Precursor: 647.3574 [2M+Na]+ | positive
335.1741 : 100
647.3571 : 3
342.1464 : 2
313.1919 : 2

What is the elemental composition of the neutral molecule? C19H24N2O2. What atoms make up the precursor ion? C38H48N4NaO4+. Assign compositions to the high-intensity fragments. 335.1741 C19H24N2NaO2+. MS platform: Bruker timsTOF Pro 2. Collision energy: 20 eV. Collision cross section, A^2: 245.3.
